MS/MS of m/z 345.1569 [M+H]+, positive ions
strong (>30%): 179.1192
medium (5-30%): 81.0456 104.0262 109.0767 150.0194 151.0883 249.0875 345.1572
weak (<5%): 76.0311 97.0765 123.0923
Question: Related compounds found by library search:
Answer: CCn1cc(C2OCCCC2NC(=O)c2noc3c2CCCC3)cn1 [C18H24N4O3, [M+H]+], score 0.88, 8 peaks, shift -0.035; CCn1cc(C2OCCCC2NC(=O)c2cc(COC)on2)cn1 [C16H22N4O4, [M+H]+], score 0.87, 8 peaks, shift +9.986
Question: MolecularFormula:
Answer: C17H20N4O4
Question: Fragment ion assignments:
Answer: 179.1192 C10H15N2O+, 150.0194 C7H4NO3+, 109.0767 C6H9N2+
Question: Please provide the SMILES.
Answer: CCn1cc(C2OCCCC2NC(=O)c2cccc([N+](=O)[O-])c2)cn1
Question: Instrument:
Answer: Bruker timsTOF Pro 2
Question: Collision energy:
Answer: 20/40/60 eV combined
Question: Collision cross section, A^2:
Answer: 185.2
